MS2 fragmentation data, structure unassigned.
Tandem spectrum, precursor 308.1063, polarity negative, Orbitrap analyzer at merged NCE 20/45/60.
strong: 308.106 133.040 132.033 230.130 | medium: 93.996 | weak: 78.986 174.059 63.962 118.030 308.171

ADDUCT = [M-H]-
FORMULA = C14H19N3O3S
SMILES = CS(=O)(=O)N1CCC(CNc2nc3ccccc3o2)CC1
